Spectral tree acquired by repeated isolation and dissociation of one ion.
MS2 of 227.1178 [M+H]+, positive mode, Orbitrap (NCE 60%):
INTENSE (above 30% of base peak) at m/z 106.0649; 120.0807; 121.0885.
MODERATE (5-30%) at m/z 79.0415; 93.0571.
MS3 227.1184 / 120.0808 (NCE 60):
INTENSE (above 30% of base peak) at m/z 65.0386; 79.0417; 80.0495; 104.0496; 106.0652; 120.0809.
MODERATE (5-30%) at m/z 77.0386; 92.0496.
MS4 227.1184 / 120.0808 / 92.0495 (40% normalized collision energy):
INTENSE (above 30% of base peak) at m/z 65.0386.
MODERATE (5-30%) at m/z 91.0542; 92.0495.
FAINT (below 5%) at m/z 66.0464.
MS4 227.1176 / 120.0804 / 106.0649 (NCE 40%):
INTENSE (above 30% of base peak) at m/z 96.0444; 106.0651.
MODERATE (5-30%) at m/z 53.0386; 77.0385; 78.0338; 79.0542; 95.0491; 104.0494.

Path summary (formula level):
C14H15N2O+, minus C6H5NO gives C8H10N+, minus C2H4 gives C6H6N+
C14H15N2O+, minus C6H5NO gives C8H10N+, minus CH2 gives C7H8N+
1. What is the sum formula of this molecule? C14H14N2O
2. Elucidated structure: CC(C)(C(=O)c1cccnc1)c1cccnc1
3. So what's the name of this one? metyrapone
